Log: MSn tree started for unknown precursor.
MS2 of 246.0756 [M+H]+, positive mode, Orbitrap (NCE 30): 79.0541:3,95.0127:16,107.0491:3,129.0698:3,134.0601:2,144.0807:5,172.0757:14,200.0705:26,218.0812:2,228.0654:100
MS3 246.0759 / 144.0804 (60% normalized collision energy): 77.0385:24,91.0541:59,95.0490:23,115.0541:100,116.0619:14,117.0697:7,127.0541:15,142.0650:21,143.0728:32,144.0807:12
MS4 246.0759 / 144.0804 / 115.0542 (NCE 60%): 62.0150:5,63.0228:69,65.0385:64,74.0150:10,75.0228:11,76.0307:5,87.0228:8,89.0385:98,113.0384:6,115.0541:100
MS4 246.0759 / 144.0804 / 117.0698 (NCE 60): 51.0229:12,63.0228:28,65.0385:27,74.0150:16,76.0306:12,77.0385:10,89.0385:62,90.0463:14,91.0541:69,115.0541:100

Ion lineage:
C13H12NO4+, minus C3H2O4 gives C10H10N+, minus CH3N gives C9H7+
C13H12NO4+, minus C3H2O4 gives C10H10N+, minus CHN gives C9H9+
Q: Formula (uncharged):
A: C13H11NO4
Q: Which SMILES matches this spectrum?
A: c1(C(=O)O)ccc(C)c(NC(=O)c2ccco2)c1
